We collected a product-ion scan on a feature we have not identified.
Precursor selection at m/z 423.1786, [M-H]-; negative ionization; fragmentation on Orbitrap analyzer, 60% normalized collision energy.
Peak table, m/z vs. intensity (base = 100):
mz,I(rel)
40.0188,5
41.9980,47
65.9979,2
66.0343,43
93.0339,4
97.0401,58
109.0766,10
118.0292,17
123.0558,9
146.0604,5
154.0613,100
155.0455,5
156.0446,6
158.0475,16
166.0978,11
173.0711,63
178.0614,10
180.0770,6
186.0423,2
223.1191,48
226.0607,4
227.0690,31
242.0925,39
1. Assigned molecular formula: C21H24N6O4
2. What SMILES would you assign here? COc1ccccc1-c1cc(C(=O)N2CCN(c3cc(=O)n(C)c(=O)n3C)CC2)[nH]n1
